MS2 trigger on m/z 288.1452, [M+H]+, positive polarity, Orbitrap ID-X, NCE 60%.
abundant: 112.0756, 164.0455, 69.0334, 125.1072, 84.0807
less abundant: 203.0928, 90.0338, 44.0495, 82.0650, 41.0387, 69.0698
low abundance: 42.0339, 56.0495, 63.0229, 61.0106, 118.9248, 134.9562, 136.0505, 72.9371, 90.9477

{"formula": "C14H17N5O2", "smiles": "n12ncnc1cccc2C(=O)N(C)CCN1CCCC1=O"}
